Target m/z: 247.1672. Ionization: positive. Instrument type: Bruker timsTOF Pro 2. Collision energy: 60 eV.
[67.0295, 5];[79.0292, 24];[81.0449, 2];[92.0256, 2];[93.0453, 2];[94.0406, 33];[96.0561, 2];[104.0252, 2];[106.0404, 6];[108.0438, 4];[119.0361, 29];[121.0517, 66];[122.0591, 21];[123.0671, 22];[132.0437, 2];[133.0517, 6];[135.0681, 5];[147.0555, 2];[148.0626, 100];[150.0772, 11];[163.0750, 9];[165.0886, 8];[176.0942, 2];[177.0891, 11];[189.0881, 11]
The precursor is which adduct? [M+H]+. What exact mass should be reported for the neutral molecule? 246.1593. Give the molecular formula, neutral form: C12H18N6. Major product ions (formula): 189.0881 C8H9N6+, 177.0891 C7H9N6+, 165.0886 C6H9N6+, 163.0750 C6H7N6+, 150.0772 C6H8N5+, 148.0626 C6H6N5+, 133.0517 C6H5N4+, 119.0361 C5H3N4+. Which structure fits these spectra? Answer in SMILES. CC1CCCCN1c1nc(N)nc2c1cnn2C. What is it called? 1-methyl-4-(2-methylpiperidin-1-yl)-1H-pyrazolo[3,4-d]pyrimidin-6-amine.
